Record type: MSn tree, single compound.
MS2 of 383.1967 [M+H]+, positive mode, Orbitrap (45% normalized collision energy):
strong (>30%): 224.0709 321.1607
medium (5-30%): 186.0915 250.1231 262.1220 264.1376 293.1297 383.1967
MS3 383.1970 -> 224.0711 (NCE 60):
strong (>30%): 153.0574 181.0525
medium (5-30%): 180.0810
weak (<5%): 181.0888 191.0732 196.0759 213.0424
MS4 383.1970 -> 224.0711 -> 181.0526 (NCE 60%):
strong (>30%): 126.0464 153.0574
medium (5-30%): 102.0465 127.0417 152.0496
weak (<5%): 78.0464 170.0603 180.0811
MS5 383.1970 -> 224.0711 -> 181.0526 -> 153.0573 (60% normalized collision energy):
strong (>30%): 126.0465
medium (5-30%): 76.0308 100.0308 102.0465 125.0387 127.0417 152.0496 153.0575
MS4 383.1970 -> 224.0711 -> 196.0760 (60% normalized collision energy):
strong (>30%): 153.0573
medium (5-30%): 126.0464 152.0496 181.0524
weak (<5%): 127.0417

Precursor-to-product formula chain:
C22H27N2O4+ -(C8H17NO2)-> C14H10NO2+ -(C2H3O)-> C12H7NO+ -(CO)-> C11H7N+
C22H27N2O4+ -(C8H17NO2)-> C14H10NO2+ -(CO)-> C13H10NO+
{"formula": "C22H26N2O4", "class": "Alkaloids and derivatives > Corynanthean-type alkaloids", "name": "Nerbobscurine", "smiles": "CC=C1CN2CCC34C(=Nc5ccc(OC)cc53)C2CC1C4(CO)C(=O)OC"}
